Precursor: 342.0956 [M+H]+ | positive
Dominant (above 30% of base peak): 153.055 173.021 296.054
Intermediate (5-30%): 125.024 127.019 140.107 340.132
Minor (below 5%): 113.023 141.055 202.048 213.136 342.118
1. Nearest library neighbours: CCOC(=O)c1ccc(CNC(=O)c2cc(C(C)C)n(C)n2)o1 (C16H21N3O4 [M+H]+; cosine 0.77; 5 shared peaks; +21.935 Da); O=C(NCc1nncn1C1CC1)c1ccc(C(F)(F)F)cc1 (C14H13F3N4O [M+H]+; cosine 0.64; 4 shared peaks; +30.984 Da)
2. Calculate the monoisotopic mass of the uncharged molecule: 341.0875
3. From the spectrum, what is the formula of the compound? C16H14F3NO4
4. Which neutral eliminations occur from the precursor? C2H6O (ethanol) to 296.054
5. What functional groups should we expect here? ester; amide; benzene ring; furan; trifluoromethyl
6. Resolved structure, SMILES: CCOC(=O)c1ccc(CNC(=O)c2ccccc2C(F)(F)F)o1
7. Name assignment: ethyl 5-({[2-(trifluoromethyl)phenyl]formamido}methyl)furan-2-carboxylate
8. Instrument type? Bruker timsTOF Pro 2
9. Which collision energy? 20 eV
10. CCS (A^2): 175.5
